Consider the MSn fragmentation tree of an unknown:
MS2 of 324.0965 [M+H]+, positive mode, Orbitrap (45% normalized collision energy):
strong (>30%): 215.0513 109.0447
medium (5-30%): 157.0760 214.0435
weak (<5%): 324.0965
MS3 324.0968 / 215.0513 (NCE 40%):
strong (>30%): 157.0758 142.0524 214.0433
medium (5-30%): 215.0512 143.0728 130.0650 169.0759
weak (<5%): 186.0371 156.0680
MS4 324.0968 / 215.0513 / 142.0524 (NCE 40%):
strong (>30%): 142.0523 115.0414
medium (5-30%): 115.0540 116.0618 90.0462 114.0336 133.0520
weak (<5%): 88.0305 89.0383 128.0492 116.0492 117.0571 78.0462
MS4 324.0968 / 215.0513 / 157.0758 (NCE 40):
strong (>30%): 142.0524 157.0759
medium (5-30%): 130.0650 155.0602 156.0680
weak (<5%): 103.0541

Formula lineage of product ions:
C18H15FN3S+, minus C7H6F gives C11H9N3S+
1. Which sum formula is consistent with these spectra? C18H14FN3S
2. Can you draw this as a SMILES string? Cc1cc2nnc(SCc3ccccc3F)n2c2ccccc12
